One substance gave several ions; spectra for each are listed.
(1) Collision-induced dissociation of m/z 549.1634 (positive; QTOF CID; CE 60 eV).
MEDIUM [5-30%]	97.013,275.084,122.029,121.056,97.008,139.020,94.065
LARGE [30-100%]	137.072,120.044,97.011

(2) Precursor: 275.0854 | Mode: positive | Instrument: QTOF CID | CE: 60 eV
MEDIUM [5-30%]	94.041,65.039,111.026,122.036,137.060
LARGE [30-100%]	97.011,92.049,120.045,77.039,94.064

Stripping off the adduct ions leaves 274.0781 from 549.1634 as [2M+H]+; 274.0781 from 275.0854 as [M+H]+.
{"formula": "C14H14N2O2S", "fragments": "from the [M+H]+ precursor, 120.045 C7H6NO+, 97.011 C5H5S+, 94.064 C6H8N+, 92.049 C6H6N+, 77.039 C6H5+", "smiles": "NC(=O)c1ccc(NC(=O)CCc2ccsc2)cc1", "name": "4-[3-(thiophen-3-yl)propanamido]benzamide"}
